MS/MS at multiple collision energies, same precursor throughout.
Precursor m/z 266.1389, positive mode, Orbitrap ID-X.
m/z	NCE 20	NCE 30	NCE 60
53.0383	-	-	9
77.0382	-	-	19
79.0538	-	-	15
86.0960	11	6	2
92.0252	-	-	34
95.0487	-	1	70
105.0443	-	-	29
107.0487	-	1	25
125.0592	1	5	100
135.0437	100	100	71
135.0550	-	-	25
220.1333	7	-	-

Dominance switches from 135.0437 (C8H7O2+) to 125.0592 (C7H9O2+) across the collision energy range.
{"adduct": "[M+H]+", "formula": "C14H19NO4", "smiles": "COc1cccc(C(=O)NC(CC(C)C)C(=O)O)c1", "name": "N-(3-methoxybenzoyl)leucine"}
